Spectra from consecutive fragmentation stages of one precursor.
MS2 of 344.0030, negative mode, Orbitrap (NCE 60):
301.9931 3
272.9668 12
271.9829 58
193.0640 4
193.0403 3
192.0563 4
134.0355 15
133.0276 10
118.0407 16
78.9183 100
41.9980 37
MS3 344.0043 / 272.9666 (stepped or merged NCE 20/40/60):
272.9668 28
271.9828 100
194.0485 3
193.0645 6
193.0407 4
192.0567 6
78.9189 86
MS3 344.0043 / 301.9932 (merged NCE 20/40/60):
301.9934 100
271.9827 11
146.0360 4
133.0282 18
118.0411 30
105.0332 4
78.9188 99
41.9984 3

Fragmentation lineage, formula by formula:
C15H11BrN3O2-, minus C3H5NO gives C12H6BrN2O-
C15H11BrN3O2-, minus C2H2O gives C13H9BrN3O-
{"adduct": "[M-H]-", "formula": "C15H12BrN3O2", "smiles": "O=C1CCN(C(=O)c2ccc(Br)cc2)c2cnccc2N1"}
